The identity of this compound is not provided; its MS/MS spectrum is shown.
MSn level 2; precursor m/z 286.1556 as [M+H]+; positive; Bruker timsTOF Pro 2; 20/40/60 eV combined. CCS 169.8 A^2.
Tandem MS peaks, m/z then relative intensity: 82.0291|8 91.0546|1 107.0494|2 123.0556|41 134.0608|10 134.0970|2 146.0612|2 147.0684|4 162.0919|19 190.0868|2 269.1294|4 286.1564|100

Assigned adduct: [M+H]+. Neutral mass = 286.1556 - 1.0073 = 285.1483 Da.
At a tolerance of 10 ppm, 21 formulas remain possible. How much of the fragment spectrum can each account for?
C13H20FN3O3 -1.9 ppm, 92%
C16H19N3O2 +2.1 ppm, 100%
C9H16FN9O +7.5 ppm, 94%
The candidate C16H19N3O2 wins on explained fragment intensity; error +2.1 ppm, RDBE 9.
The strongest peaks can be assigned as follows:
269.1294 C16H17N2O2+, loss of ammonia (H3N)
162.0919 C10H12NO+, loss of C6H8N2O
147.0684 C9H9NO+, loss of C7H11N2O
134.0608 C8H8NO+, loss of C8H12N2O
123.0556 C6H7N2O+, loss of C10H13NO
82.0291 C4H4NO+, loss of C12H16N2O
Annotation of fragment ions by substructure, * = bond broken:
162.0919 *N1CC(C)Oc2cc(C)ccc21
123.0556 *C(=O)c1cn(C)nc1C
Formula C16H19N3O2 - structure Cc1ccc2c(c1)OC(C)CN2C(=O)c1cn(C)nc1C.
